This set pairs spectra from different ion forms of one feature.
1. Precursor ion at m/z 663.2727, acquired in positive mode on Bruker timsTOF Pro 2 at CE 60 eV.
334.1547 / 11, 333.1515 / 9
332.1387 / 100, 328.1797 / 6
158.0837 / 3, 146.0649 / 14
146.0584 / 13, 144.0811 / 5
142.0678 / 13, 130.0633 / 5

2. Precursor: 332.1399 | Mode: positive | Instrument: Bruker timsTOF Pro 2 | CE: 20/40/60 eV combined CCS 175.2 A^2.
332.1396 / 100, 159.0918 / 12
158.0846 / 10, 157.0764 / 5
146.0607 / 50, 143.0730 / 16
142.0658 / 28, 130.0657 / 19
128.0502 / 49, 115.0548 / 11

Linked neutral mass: 331.1327 from 663.2727 as [2M+H]+, 331.1326 from 332.1399 as [M+H]+
{"formula": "C20H17N3O2", "fragments": "from the [2M+H]+ precursor, 332.1387 C20H18N3O2+; 158.0837 C10H10N2+; 146.0584 C9H8NO+; 144.0811 C10H10N+; 130.0633 C9H8N+", "smiles": "c1ccc2c(CNC(=O)C3CC(=O)Nc4ccccc43)ccnc2c1"}
